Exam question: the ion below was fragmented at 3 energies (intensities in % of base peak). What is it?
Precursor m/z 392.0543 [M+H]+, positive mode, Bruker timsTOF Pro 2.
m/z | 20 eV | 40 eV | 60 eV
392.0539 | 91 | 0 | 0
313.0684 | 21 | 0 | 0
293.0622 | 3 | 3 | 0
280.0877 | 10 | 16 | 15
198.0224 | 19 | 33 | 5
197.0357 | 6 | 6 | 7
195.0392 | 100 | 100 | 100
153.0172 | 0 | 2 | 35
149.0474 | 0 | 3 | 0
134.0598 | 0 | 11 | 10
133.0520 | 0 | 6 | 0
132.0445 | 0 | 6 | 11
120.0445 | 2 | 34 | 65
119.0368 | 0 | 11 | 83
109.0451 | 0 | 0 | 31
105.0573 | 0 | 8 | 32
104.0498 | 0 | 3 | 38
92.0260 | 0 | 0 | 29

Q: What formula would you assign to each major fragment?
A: 313.0684 C16H12FN3OS+, 198.0224 C8H8NO3S+, 195.0392 C9H8FN2S+, 120.0445 C7H6NO+, 119.0368 C7H5NO+, 109.0451 C7H6F+, 104.0498 C7H6N+
Q: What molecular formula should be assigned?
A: C17H14FN3O3S2
Q: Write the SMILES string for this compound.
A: CS(=O)(=O)Nc1ccccc1C(=O)Nc1nc(-c2ccccc2F)cs1
